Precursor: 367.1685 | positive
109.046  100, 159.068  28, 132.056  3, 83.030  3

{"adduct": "[M+H]+", "neutral_mass": "366.1604", "candidate_formulas": "C19H19FN6O (+2.1 ppm), C11H23FN8O3S (+3.9 ppm), C16H23FN6OS (-7.1 ppm); 75 CHNOPSFCl formulas within 10 ppm", "formula": "C19H19FN6O", "fragments": "109.046 C7H6F+", "diagnostic_ions": "109.046 = fluorobenzyl", "smiles": "O=C(NCc1cccnc1-n1cncn1)N(Cc1ccc(F)cc1)C1CC1", "instrument": "Bruker timsTOF Pro 2", "collision_energy": "40 eV", "ccs": "185.8"}
